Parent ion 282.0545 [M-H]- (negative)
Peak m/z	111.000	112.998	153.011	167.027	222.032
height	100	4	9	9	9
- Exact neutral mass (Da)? 283.0611
- Candidate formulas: C12H6FN7O (0.0 ppm), C13H14ClNO4 (+2.3 ppm), C12H14NO5P (+2.9 ppm); 40 CHNOPSFCl formulas within 10 ppm
- Deduce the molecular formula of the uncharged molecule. C13H14ClNO4
- Assign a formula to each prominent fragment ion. 222.032 C11H9ClNO2-, 111.000 C6H4Cl-
- Translate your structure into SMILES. COC(=O)C1(NC(=O)c2ccc(Cl)cc2)CCOC1
- Instrument: Bruker timsTOF Pro 2
- Collision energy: 40 eV
- Collision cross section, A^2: 163.8
